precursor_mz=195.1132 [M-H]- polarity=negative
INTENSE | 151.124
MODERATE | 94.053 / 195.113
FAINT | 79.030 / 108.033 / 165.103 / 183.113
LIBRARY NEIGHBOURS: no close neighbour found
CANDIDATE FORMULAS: C5H17ClN6 (+0.8 ppm), C10H16N2O2 (-3.6 ppm)
FORMULA: C10H16N2O2
FRAGMENTS: 165.103 C9H13N2O-; 151.124 C9H15N2-; 94.053 C5H6N2-
GROUPS: carboxylic acid, pyrazole
NAME: 2-[4-(2,2-dimethylpropyl)-1H-pyrazol-3-yl]acetic acid
SMILES: CC(C)(C)Cc1cn[nH]c1CC(=O)O
INSTRUMENT: Orbitrap ID-X, MSn scans merged into one pseudo-MS2
COLLISION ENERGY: NCE 15/20/40/60 merged
